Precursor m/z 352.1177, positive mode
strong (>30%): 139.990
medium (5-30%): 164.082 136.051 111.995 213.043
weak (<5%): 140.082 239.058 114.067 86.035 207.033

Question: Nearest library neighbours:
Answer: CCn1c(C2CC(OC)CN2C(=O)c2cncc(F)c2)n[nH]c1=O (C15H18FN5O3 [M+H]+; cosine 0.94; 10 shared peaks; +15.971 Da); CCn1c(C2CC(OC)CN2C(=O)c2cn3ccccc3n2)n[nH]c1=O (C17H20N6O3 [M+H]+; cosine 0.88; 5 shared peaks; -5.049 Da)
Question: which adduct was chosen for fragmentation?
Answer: [M+H]+
Question: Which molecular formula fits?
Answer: C15H18ClN5O3
Question: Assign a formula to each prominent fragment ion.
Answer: 164.082 C8H10N3O+; 139.990 C6H3ClNO+; 136.051 C6H6N3O+
Question: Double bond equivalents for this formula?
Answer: 9
Question: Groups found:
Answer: amide, methoxy, pyridine, pyrrolidine, aryl chloride
Question: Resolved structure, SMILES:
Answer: CCn1c(C2CC(OC)CN2C(=O)c2ccncc2Cl)n[nH]c1=O
Question: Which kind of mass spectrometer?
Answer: Bruker timsTOF Pro 2
Question: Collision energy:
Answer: 40 eV
Question: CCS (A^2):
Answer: 177.0
